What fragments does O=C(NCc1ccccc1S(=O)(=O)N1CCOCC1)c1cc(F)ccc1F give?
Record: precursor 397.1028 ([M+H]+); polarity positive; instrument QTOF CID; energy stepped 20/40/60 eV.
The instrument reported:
+++, >30%:
310.0352 141.0150
++, 5-30%:
113.0201 88.0758
+, <5%:
312.0327 91.0546
